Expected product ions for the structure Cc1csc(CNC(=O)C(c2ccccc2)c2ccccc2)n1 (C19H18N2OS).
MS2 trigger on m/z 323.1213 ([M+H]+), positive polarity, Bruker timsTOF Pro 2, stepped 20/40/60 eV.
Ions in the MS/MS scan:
* 72.0029 (2)
* 112.0219 (32) (C5H6NS+)
* 129.0486 (28) (C5H9N2S+)
* 141.0706 (2)
* 151.0546 (3)
* 152.0627 (35)
* 165.0706 (34) (C13H9+)
* 167.0862 (100) (C13H11+)
* 323.1216 (18) (C19H19N2OS+)
CCS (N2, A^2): 178.2
